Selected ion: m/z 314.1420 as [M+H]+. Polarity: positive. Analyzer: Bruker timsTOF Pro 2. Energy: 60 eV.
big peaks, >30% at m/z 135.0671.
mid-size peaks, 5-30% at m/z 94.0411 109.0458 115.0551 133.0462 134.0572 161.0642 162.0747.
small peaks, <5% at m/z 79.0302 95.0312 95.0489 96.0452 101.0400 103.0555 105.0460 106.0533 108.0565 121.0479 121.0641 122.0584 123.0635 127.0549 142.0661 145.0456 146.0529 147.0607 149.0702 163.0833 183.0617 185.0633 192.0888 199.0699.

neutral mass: 313.1339
precursor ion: C16H17FN5O+
fragments: 161.0642 C10H8FN+; 133.0462 C9H6F+; 109.0458 C7H6F+
diagnostic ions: 109.0458 = fluorobenzyl
formula: C16H16FN5O
rdbe: 11
groups: alcohol; aniline nitrogen; benzene ring; pyrrolidine; aryl fluoride
smiles: c1cc2nnc(C)n2nc1N1CC(O)CC1c1cccc(F)c1
name: 5-(3-fluorophenyl)-1-{3-methyl-[1,2,4]triazolo[4,3-b]pyridazin-6-yl}pyrrolidin-3-ol
